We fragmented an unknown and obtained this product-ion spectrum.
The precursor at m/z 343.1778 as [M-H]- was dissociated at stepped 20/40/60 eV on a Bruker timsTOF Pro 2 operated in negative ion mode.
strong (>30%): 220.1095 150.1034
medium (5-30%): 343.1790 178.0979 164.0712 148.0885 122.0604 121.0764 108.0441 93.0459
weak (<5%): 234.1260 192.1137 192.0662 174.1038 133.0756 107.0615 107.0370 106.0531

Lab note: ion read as [M-H]-, so M = 343.1778 + 1.0073 = 344.1851 Da.
How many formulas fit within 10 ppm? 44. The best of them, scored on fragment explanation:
C18H24N4O3 +0.7 ppm, 100%
C11H24N10OS -1.3 ppm, 100%
C15H25FN4O4 -2.6 ppm, 100%
C13H25ClN8O +3.2 ppm, 100%
The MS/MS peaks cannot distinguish C18H24N4O3 from C11H24N10OS. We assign C18H24N4O3 (+0.7 ppm error, RDBE 9).
Fragments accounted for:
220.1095 C11H14N3O2-, loss of C7H9NO
178.0979 C9H12N3O-, loss of C9H11NO2
164.0712 C9H10NO2-, loss of C9H13N3O
150.1034 C8H12N3-, loss of C10H11NO3
121.0764 C7H9N2-, loss of C11H14N2O3
Which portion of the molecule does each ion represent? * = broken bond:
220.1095 *C(C)(O)C(=O)N1CCC(c2ncc[nH]2)CC1
178.0979 *C(=O)N1CCC(c2ncc[nH]2)CC1
164.0712 *C(C)(O)Cn1ccc(C)cc1=O
150.1034 *N1CCC(c2ncc[nH]2)CC1
Conclusion: 1-{2-hydroxy-3-[4-(1H-imidazol-2-yl)piperidin-1-yl]-2-methyl-3-oxopropyl}-4-methyl-1,2-dihydropyridin-2-one, C18H24N4O3, C1CN(C(=O)C(C)(O)Cn2ccc(C)cc2=O)CCC1c1ncc[nH]1.
